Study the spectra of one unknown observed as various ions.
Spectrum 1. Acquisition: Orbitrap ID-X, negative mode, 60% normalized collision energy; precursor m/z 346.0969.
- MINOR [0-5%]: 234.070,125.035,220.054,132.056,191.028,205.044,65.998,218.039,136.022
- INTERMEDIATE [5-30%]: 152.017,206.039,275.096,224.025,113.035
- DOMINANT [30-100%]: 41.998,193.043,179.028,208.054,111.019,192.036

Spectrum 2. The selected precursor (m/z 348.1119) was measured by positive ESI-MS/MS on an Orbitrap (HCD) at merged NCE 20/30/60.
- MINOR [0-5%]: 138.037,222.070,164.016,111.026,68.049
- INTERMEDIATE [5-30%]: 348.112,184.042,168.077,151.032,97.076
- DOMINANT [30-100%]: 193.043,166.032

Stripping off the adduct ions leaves 347.1042 from 346.0969 as [M-H]-; 347.1046 from 348.1119 as [M+H]+.
Neutral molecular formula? C15H17N5O3S
Major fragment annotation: from the [M+H]+ precursor, 193.043 C9H9N2OS+, 168.077 C7H10N3O2+, 151.032 C7H7N2S+, 97.076 C5H9N2+
What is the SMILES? Cc1sc2nc(CN3CCN4C(=O)NC(=O)C4C3)[nH]c(=O)c2c1C
